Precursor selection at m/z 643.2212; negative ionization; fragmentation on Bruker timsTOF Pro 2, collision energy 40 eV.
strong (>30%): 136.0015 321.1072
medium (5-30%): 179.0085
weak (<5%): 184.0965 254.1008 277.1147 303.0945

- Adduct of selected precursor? [2M-H]-
- what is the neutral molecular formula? C13H17F3N2O4
- Groups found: carboxylic acid, amide, trifluoromethyl
- What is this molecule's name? (3S)-5-methyl-3-({[5-(trifluoromethyl)-1,3-oxazol-4-yl]formamido}methyl)hexanoic acid
- Which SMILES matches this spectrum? CC(C)CC(CNC(=O)c1ncoc1C(F)(F)F)CC(=O)O
